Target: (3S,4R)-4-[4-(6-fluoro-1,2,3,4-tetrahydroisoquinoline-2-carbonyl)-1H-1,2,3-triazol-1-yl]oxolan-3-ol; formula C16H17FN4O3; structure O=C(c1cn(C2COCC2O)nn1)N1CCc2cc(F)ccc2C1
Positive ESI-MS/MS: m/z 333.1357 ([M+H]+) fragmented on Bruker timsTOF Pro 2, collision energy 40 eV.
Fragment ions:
Medium [5–30 %]	69.0337 70.0285 80.0489 82.0646 135.0612 159.0589 160.0540 174.0720
Large [> 30 %]	142.0650 150.0722 156.0658
CCS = 178.2
